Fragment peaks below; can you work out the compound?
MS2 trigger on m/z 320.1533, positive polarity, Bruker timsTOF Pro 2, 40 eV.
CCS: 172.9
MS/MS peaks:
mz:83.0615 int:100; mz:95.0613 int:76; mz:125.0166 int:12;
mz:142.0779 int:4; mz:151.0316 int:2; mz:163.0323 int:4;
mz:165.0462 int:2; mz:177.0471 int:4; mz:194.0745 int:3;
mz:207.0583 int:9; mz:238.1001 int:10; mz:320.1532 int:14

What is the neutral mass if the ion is [M+H]+? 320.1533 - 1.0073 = 319.1460 Da.
Accurate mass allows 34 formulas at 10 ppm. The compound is C17H22ClN3O (+2.8 ppm, 8 rings plus double bonds).
Going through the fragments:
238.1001 C13H17ClNO+, loss of C4H6N2
207.0583 C12H12ClO+, loss of C5H11N3
177.0471 C11H10Cl+, loss of C6H13N3O
142.0779 C11H10+, loss of C6H13ClN3O
125.0166 C7H6Cl+, loss of C10H17N3O; chlorobenzyl
95.0613 C5H7N2+, loss of C12H16ClNO
83.0615 C4H7N2+, loss of C13H16ClNO
Structure: Cn1cncc1CNCC1(c2cccc(Cl)c2)CCOCC1 (C17H22ClN3O).
